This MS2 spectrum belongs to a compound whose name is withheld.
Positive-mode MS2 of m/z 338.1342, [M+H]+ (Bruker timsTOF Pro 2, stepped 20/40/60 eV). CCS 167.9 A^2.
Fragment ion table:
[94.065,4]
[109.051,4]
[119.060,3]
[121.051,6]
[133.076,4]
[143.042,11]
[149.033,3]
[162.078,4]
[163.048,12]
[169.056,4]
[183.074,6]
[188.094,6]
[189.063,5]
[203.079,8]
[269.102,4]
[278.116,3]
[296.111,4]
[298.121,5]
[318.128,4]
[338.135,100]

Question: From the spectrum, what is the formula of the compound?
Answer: C14H14F3N7
Question: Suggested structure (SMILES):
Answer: c1nnc2cncc(N3CCCC(c4ncc(C(F)(F)F)[nH]4)C3)n12
Question: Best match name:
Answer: 1-{[1,2,4]triazolo[4,3-a]pyrazin-5-yl}-3-[5-(trifluoromethyl)-1H-imidazol-2-yl]piperidine
